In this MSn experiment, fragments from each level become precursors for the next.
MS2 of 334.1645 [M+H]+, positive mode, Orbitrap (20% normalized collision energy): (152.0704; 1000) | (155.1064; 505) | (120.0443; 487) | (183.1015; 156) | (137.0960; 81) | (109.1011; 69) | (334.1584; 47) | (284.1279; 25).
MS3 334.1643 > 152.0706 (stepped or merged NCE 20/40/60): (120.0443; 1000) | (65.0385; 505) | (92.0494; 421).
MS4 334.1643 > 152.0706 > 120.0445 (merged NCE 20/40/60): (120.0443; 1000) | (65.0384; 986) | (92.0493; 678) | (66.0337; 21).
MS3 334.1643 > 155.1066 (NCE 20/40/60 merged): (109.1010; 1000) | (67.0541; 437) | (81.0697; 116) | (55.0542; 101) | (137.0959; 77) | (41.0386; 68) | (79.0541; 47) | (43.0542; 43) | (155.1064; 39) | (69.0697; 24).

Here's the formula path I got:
C18H24NO5+ -(C10H14O3)-> C8H10NO2+ -(CH4O)-> C7H6NO+
C18H24NO5+ -(C9H9NO3)-> C9H15O2+
Formula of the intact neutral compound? C18H23NO5
Structure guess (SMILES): COC(=O)c1ccccc1NC(=O)C1CCC(C)(C(=O)O)C1(C)C
Compound: Benzoic acid, 2-[(3-carboxy-2,2,3-trimethylcyclopentanecarbonyl)amino]-, methyl ester
